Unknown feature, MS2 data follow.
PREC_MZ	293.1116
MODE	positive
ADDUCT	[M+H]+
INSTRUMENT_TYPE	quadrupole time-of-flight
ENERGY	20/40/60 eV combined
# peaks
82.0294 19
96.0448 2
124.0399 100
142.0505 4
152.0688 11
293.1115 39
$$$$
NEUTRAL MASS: 292.1035
PRECURSOR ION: C12H16F3N2O3+
FRAGMENTS: 152.0688 C6H9F3N+
FORMULA: C12H15F3N2O3
RDBE: 5
GROUPS: amide, alcohol, piperidine, trifluoromethyl
SMILES: Cc1nc(C(=O)N2CCCC(O)(C(F)(F)F)C2)c(C)o1
NAME: 1-(2,5-dimethyl-1,3-oxazole-4-carbonyl)-3-(trifluoromethyl)piperidin-3-ol
